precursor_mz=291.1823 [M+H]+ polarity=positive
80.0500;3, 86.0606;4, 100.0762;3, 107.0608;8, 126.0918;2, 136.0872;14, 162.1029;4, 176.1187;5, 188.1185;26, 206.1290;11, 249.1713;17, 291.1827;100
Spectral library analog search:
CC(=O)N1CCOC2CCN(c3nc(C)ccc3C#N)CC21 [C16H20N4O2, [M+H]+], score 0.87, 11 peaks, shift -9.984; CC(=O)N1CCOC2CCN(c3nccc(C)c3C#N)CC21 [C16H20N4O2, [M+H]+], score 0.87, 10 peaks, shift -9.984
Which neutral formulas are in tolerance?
C8H22N10S (+0.2 ppm), C15H22N4O2 (+2.6 ppm), C14H26O6 (+7.2 ppm); 12 CHNOPSFCl formulas within 10 ppm
Q: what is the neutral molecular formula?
C15H22N4O2
Determine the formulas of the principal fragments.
249.1713 C13H21N4O+, 206.1290 C11H16N3O+, 188.1185 C11H14N3+, 176.1187 C10H14N3+, 162.1029 C9H12N3+, 136.0872 C7H10N3+, 107.0608 C6H7N2+, 86.0606 C4H8NO+
Is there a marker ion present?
100.0762 = methylene-morpholinium
Which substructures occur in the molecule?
amide, piperidine, morpholine, pyrimidine
Structure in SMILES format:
CC(=O)N1CCOC2CCN(c3ncc(C)c(C)n3)CC21
Instrument:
Bruker timsTOF Pro 2
CE:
20/40/60 eV combined
Collision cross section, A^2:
163.0
